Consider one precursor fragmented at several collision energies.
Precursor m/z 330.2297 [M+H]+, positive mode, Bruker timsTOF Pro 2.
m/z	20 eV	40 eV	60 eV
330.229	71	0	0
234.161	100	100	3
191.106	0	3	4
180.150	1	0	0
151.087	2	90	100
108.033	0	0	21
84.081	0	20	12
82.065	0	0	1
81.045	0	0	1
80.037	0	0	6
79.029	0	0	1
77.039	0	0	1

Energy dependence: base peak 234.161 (C13H20N3O+) at low CE -> 151.087 (C8H11N2O+) at high CE.
Question: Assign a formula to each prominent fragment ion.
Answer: 234.161 C13H20N3O+; 151.087 C8H11N2O+; 84.081 C5H10N+
Question: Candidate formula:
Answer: C18H27N5O
Question: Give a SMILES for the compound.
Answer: CC(C)Cc1cc(C(=O)N2CCCC2Cn2nc(C)cc2C)[nH]n1
Question: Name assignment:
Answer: 3,5-dimethyl-1-({1-[3-(2-methylpropyl)-1H-pyrazole-5-carbonyl]pyrrolidin-2-yl}methyl)-1H-pyrazole
